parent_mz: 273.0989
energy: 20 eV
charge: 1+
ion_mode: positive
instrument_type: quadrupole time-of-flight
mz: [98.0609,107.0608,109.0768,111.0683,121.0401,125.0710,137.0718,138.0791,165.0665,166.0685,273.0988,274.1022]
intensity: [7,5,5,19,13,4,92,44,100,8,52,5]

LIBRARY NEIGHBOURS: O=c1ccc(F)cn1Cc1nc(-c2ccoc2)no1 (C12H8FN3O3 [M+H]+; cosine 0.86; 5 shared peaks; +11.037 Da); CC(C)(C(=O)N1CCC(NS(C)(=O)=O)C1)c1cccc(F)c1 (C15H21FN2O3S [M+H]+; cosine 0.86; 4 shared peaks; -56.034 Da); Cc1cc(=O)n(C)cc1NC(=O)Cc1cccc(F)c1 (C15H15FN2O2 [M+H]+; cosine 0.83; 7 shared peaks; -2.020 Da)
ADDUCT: [M+H]+
FORMULA: C13H12N4O3
PRECURSOR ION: C13H13N4O3+
FRAGMENTS: 137.0718 C7H9N2O+; 121.0401 C6H5N2O+; 107.0608 C6H7N2+
SMILES: Cc1ncn(Cc2nc(-c3ccco3)no2)c(=O)c1C
